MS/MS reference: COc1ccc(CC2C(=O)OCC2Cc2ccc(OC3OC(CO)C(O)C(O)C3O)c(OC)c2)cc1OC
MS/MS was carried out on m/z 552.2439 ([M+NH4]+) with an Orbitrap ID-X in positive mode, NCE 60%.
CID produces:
```
69.033(2)
85.028(8)
97.028(2)
121.064(5)
122.036(3)
137.059(100)
146.072(3)
149.059(5)
151.075(14)
165.055(3)
177.054(4)
177.091(13)
274.099(3)
305.118(6)
```
